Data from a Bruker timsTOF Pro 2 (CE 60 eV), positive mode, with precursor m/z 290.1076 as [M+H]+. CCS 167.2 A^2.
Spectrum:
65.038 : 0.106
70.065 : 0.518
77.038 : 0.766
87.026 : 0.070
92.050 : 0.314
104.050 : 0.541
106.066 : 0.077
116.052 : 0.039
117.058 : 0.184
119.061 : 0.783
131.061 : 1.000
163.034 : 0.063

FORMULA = C13H15N5OS
SMILES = n1(-c2ccccc2)nnnc1CSCC(=O)NC1CC1
NAME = N-cyclopropyl-2-{[(1-phenyl-1H-1,2,3,4-tetrazol-5-yl)methyl]sulfanyl}acetamide
